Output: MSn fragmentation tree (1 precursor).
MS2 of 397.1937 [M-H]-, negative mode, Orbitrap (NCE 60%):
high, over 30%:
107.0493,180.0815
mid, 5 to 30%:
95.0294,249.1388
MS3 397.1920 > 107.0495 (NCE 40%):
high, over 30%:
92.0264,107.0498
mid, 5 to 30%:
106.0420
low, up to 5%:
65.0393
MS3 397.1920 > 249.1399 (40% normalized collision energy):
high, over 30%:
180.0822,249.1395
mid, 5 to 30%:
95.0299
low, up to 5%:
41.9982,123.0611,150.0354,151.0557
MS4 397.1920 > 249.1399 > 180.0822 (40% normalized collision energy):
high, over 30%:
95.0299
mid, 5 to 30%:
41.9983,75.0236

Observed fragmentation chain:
C23H26FN2O3- -(C16H19FN2O2)-> C7H7O-
FORMULA	C23H27FN2O3
NAME	N-[(3-FLUOROPHENYL)METHYL]-3-METHYL-1-[2-(3-METHYLPHENOXY)ACETYL]PIPERIDINE-3-CARBOXAMIDE
SMILES	c1(C)cccc(OCC(=O)N2CCCC(C)(C(=O)NCc3cccc(F)c3)C2)c1
